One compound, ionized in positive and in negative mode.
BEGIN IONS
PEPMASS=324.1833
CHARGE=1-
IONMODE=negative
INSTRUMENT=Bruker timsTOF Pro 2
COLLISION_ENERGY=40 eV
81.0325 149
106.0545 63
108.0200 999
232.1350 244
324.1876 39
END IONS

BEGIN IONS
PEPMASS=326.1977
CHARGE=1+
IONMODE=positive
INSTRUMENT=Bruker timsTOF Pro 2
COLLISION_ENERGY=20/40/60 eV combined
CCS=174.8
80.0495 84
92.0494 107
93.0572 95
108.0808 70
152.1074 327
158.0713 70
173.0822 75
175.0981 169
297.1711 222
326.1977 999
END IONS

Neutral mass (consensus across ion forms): 325.1906 from 324.1833 as [M-H]-; 325.1904 from 326.1977 as [M+H]+
What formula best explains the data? C18H23N5O
Main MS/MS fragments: from the [M+H]+ precursor, 297.1711 C17H21N4O+, 175.0981 C9H11N4+, 152.1074 C9H14NO+, 93.0572 C6H7N+, 92.0494 C6H6N+
Structural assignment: O=C(Nc1cnn(Cc2ccncc2)c1)C1CC1C1CCNCC1
